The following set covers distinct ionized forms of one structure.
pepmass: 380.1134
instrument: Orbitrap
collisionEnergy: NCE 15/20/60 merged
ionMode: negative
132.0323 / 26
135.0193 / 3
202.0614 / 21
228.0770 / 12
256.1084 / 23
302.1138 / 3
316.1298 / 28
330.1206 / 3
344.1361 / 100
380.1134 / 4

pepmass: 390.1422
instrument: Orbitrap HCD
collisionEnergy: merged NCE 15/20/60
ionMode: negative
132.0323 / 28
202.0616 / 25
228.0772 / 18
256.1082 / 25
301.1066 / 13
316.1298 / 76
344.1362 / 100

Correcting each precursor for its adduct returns 345.1440 from 380.1134 as [M+Cl]-, 345.1440 from 390.1422 as [M+HCOO]-.
formula: C16H19N5O4
fragments: from the [M+HCOO]- precursor, 344.1362 C16H18N5O4-
smiles: COc1ccc(C(=O)NC2CCC(C(=O)O)CC2)cc1-n1cnnn1
